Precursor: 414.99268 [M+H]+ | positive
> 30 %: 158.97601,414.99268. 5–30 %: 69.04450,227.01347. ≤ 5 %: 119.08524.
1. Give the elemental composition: C18H14Cl4N2O
2. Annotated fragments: 227.01347 C10H9Cl2N2+, 158.97601 C7H5Cl2+, 69.04450 C3H5N2+
3. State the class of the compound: Benzene and substituted derivatives / Benzylethers
4. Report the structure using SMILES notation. Clc1ccc(COC(Cn2ccnc2)c2ccc(Cl)cc2Cl)c(Cl)c1
5. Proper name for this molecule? Miconazole
6. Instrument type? Orbitrap ID-X
7. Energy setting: NCE 20
